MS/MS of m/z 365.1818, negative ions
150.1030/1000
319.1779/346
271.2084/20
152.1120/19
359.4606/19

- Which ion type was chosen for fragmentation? [M+HCOO]-
- What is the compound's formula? C16H24N4O3
- Which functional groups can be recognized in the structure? carboxylic acid; urea; pyrimidine
- Resolved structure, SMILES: CC(C)(C)c1ncc(NC(=O)NC2CCC(C(=O)O)CC2)cn1
- Name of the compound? 4-{[(2-tert-butylpyrimidin-5-yl)carbamoyl]amino}cyclohexane-1-carboxylic acid
- Instrument: Bruker timsTOF Pro 2
- Energy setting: stepped 20/40 eV
- CCS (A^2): 195.0
